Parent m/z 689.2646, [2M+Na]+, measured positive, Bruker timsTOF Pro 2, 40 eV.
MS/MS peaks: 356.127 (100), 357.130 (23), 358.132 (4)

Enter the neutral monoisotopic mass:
333.1376
Provide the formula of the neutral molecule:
C18H20FNO4
